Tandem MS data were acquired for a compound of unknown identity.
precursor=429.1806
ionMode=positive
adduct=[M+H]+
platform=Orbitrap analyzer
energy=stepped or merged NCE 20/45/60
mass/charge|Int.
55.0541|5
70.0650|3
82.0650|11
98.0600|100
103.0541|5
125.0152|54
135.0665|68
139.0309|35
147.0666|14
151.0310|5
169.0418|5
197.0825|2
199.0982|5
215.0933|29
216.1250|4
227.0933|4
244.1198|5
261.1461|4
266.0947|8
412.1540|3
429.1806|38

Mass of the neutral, [M+H]+ basis: 429.1806 - 1.0073 = 428.1733 Da
88 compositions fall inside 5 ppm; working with C21H25ClN6O2 (+1.3 ppm; RDBE 12).
Reading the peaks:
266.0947 C14H17ClNO2+, loss of C7H9N5
215.0933 C11H11N4O+, loss of C10H15ClN2O
147.0666 C7H7N4+, loss of C14H19ClN2O2
139.0309 C8H8Cl+, loss of C13H18N6O2
135.0665 C6H7N4+, loss of C15H19ClN2O2
125.0152 C7H6Cl+, loss of C14H20N6O2; chlorobenzyl
103.0541 C8H7+, loss of C13H19ClN6O2
98.0600 C5H8NO+, loss of C16H18ClN5O
82.0650 C5H8N+, loss of C16H18ClN5O2
Fragments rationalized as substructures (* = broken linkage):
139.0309 *CC(*)c1ccc(Cl)cc1
135.0665 *N(*)c1ncnc2[nH]ccc12
125.0152 *C(*)c1ccc(Cl)cc1
Class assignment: Amino acids, peptides, and analogues
Name: capivasertib; Formula: C21H25ClN6O2; SMILES: NC1(C(=O)NC(CCO)c2ccc(Cl)cc2)CCN(c2ncnc3[nH]ccc23)CC1
Remember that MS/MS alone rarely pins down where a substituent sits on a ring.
